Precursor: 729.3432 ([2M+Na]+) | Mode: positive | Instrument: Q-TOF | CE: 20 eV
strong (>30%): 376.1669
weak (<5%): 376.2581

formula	C17H27N3O3S
